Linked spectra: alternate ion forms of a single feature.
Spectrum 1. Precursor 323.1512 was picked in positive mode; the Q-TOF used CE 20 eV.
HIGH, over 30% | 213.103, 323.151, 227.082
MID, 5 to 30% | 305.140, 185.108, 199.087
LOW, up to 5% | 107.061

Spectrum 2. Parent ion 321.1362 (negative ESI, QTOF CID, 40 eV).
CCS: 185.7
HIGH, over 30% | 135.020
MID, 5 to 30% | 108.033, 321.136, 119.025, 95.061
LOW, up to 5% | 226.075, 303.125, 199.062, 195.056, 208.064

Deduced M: 322.1439 from 323.1512 as [M+H]+; 322.1435 from 321.1362 as [M-H]-.
Which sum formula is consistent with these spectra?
C18H18N4O2
Write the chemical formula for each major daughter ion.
from the [M+H]+ precursor, 305.140 C18H17N4O+, 227.082 C13H11N2O2+, 213.103 C13H13N2O+, 199.087 C12H11N2O+, 185.108 C12H13N2+
Assigned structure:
Cc1cc(C)n(Cc2ccc(C(=O)Nc3cnccc3O)cc2)n1
